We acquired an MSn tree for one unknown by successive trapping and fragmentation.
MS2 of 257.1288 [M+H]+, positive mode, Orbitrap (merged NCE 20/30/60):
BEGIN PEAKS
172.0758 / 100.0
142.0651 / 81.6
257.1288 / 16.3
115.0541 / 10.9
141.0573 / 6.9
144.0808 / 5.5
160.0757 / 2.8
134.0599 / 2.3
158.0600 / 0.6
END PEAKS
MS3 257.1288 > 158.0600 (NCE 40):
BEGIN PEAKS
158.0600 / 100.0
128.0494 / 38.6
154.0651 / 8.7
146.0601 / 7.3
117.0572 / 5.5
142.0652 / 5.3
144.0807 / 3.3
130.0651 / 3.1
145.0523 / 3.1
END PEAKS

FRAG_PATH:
C15H17N2O2+ -(C5H9NO)-> C10H8NO+
1. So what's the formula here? C15H16N2O2
2. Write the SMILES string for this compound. COc1ccc2cccnc2c1CNC(=O)C1CC1
